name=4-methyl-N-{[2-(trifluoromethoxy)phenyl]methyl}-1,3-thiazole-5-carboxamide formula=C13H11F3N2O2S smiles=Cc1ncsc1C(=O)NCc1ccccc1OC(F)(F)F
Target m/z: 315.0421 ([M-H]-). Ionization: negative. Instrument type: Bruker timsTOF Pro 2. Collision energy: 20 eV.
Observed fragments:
# Intense
216.0276 [C9H5F3NO2-], 98.0073 [C4H4NS-], 84.9911 [CF3O-]
# Moderate
315.0408 [C13H10F3N2O2S-], 70.9964
# Faint
71.0005
CCS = 167.3
